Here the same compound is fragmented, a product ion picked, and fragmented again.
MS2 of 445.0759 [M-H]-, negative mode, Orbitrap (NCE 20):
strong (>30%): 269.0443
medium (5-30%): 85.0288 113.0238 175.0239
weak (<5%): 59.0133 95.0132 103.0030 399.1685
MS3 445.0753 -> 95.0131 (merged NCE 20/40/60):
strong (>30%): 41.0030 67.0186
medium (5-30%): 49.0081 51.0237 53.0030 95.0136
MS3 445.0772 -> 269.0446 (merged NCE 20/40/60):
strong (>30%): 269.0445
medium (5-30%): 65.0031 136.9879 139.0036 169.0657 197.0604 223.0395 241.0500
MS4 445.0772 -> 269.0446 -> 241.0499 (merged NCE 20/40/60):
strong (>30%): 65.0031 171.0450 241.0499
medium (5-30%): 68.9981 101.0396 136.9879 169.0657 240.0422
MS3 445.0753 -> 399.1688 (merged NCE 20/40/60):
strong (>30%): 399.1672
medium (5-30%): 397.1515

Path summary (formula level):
C21H17O11- -(C16H14O9)-> C5H3O2-
C21H17O11- -(C6H8O6)-> C15H9O5- -(CO)-> C14H9O4-
formula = C21H18O11
class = Flavonoids / Flavonoid glycosides
np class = Shikimates and Phenylpropanoids / Flavonoids / Flavones
name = Baicalin
smiles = O=C(O)C1OC(Oc2cc3oc(-c4ccccc4)cc(=O)c3c(O)c2O)C(O)C(O)C1O
